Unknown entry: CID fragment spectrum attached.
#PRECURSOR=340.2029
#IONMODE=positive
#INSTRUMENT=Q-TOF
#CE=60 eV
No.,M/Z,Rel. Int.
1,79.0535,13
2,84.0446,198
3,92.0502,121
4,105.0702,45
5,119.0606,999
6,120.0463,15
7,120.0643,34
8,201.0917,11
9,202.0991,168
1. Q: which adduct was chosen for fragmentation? [M+H]+
2. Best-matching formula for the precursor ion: C20H26N3O2+
3. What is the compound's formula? C20H25N3O2
4. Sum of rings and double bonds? 10
5. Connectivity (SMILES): Cc1cc(=O)[nH]c(-c2ccc(NC(=O)C3CCCCC3(C)C)cc2)n1
6. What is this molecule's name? 2,2-dimethyl-N-[4-(4-methyl-6-oxo-1,6-dihydropyrimidin-2-yl)phenyl]cyclohexane-1-carboxamide
